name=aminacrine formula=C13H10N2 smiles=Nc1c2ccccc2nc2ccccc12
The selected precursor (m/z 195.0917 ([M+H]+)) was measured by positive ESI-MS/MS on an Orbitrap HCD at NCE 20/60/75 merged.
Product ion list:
- >30%: 195.091 [C13H11N2+]
- 5-30%: 77.038 [C6H5+] 90.034 93.057 194.084 [C13H10N2+]
- <5%: 51.023
